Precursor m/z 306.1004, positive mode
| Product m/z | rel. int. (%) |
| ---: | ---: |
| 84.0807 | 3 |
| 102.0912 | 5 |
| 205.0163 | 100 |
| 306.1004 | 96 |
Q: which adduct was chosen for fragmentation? [M+H]+
Composition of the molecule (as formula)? C15H16ClN3O2
For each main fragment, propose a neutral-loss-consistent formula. 205.0163 C10H6ClN2O+, 102.0912 C5H12NO+, 84.0807 C5H10N+
Precursor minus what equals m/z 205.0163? C5H11NO
Connectivity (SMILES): CCC1(O)CN(C(=O)c2cn[nH]c2-c2ccccc2Cl)C1
Instrument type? Orbitrap ID-X
CE: NCE 20%
